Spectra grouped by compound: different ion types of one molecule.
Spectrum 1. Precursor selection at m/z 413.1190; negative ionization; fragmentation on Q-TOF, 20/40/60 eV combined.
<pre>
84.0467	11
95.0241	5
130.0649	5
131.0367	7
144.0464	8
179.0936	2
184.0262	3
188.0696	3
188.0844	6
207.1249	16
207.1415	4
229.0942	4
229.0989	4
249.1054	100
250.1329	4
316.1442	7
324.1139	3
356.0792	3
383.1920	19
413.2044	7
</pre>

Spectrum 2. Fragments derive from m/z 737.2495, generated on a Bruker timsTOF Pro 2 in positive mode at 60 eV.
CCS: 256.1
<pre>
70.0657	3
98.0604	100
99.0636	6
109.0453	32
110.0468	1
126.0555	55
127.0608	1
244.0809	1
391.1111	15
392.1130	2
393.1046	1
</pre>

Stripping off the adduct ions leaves 368.1208 from 413.1190 as [M+HCOO]-, 368.1211 from 737.2495 as [2M+H]+.
FORMULA: C17H21FN2O4S
FRAGMENTS: from the [2M+H]+ precursor, 126.0555 C6H8NO2+, 109.0453 C7H6F+, 98.0604 C5H8NO+, 70.0657 C4H8N+
SMILES: O=S1(=O)CCC(N(Cc2ccccc2F)C(=O)CN2CCCC2=O)C1
NAME: N-(1,1-dioxo-1lambda6-thiolan-3-yl)-N-[(2-fluorophenyl)methyl]-2-(2-oxopyrrolidin-1-yl)acetamide
